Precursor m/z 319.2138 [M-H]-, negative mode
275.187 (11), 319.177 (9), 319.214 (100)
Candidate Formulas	C17H28N4O2 (-0.5 ppm), C17H36OS2 (+1.0 ppm), C14H29FN4O3 (-4.0 ppm), C10H25FN10O (+4.3 ppm); 7 CHNOPSFCl formulas within 5 ppm
Formula	C17H28N4O2
Fragments	275.187 C15H23N4O-
Smiles	CC(C)CN1CCN(C(=O)c2n[nH]c3c2CC(C)OC3C)CC1
Instrument	Orbitrap ID-X
Collision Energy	NCE 20
